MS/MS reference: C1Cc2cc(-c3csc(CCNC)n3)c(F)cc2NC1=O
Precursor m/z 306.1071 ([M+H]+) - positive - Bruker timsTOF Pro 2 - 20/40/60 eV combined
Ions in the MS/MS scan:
BEGIN PEAKS
- mz[150.072] = 3
- mz[158.061] = 4
- mz[174.038] = 3
- mz[178.067] = 4
- mz[180.028] = 5
- mz[202.033] = 6
- mz[209.055] = 2
- mz[221.055] = 4
- mz[222.038] = 2
- mz[263.065] = 100
- mz[265.063] = 6
- mz[306.107] = 8
END PEAKS
CCS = 174.0
